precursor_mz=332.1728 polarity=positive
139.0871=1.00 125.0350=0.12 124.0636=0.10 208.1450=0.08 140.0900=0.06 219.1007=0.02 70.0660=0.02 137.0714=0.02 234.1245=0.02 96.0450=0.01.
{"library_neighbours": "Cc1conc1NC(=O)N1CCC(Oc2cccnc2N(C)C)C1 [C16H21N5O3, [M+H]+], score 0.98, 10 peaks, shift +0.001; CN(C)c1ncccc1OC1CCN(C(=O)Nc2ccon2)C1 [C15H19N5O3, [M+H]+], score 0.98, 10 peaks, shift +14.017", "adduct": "[M+H]+", "neutral_mass": "331.1644", "formula": "C16H21N5O3", "fragments": "208.1450 C11H18N3O+; 139.0871 C7H11N2O+; 125.0350 C5H5N2O2+", "smiles": "c1c(NC(=O)N2CCC(Oc3cccnc3N(C)C)C2)noc1C", "instrument": "Bruker timsTOF Pro 2", "collision_energy": "40 eV", "ccs": "172.0"}
